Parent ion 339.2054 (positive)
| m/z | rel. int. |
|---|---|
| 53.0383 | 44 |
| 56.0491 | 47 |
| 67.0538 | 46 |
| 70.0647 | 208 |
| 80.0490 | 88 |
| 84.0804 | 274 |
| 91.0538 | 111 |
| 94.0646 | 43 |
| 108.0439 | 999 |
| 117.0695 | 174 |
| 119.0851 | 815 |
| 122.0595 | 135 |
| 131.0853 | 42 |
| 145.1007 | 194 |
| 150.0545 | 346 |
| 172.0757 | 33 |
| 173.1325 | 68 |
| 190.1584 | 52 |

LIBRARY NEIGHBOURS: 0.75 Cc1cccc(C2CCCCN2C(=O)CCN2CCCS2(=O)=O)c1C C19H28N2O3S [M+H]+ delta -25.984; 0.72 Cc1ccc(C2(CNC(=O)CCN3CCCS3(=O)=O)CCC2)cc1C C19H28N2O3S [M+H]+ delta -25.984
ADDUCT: [M+H]+
NEUTRAL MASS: 338.1994
CANDIDATE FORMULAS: C16H26F4N2O (0.0 ppm), C16H27ClN6 (-1.3 ppm), C14H31FN4S2 (+2.1 ppm), C19H25F3N2 (+3.4 ppm), C21H26N2O2 (-3.9 ppm); 16 CHNOPSFCl formulas within 5 ppm
FORMULA: C21H26N2O2
PRECURSOR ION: C21H27N2O2+
SMILES: CCc1ccc(C2CCCN(C(=O)CCc3ccc(=O)[nH]c3)C2)cc1
INSTRUMENT: Orbitrap ID-X
COLLISION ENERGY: NCE 60%
